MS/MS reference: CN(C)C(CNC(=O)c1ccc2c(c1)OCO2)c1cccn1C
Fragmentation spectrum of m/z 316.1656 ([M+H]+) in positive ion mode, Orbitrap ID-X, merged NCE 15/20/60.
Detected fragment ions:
149.024;100 "C8H5O3+", 271.108;84 "C15H15N2O3+", 254.081;7 "C15H12NO3+", 121.029;3 "C7H5O2+", 139.040;3, 65.039;3 "C5H5+"
